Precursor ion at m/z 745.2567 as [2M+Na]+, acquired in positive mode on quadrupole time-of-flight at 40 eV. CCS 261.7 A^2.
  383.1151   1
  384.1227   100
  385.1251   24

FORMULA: C19H20FNO5
